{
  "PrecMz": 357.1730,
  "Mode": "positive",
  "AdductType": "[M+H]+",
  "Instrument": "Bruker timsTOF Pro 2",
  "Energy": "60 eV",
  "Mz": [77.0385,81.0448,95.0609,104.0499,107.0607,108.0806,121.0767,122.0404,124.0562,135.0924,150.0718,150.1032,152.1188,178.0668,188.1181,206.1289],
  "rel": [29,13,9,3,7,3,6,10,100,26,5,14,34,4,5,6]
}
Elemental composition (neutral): C19H21FN4O2. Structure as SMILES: O=C(C1CC(=O)N(c2ccccc2F)C1)N1CCC(c2ccn[nH]2)CC1.
